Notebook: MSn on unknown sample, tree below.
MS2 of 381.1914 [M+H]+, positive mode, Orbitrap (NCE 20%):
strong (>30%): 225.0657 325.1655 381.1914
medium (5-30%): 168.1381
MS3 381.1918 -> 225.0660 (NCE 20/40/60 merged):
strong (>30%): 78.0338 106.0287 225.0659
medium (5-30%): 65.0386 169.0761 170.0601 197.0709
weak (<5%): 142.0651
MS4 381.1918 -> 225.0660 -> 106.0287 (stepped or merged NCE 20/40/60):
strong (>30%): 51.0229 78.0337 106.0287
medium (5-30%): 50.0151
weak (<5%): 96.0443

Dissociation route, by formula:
C21H25N4O3+ -(C8H16N2O)-> C13H9N2O2+ -(C7H5NO)-> C6H4NO+
{"formula": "C21H24N4O3", "smiles": "O=C(CC)N1CCCN(C(=O)c2cccc(NC(=O)c3cccnc3)c2)CC1"}
